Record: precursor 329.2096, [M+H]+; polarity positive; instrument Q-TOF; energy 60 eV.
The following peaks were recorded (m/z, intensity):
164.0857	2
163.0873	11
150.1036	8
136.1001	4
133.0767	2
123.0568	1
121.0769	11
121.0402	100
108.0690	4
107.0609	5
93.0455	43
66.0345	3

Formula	C17H24N6O
Smiles	CC(C)Nc1ccc(C(=O)N2CCC(Cn3ccnn3)CC2)cn1
